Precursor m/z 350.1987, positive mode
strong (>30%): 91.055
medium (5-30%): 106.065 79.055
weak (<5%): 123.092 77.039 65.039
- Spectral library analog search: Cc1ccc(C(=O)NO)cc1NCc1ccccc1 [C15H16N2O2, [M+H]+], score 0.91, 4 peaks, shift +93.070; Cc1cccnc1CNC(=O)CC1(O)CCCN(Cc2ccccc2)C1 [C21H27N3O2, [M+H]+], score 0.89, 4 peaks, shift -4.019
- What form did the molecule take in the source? [M+H]+
- Which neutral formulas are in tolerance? C14H25F2N5O3 (-3.2 ppm), C20H23N5O (+3.3 ppm), C12H27N7O3S (+5.2 ppm), C11H26F3N5O4 (-6.5 ppm); 27 CHNOPSFCl formulas within 10 ppm
- Formula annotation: C20H23N5O
- Determine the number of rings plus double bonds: 12
- Compound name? 3-[1-(1-benzyl-1H-pyrazol-4-yl)ethyl]-1-[(6-methylpyridin-2-yl)methyl]urea
- Proposed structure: Cc1cccc(CNC(=O)NC(C)c2cnn(Cc3ccccc3)c2)n1
- MS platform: Bruker timsTOF Pro 2
- Collision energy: 60 eV
- CCS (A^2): 184.2
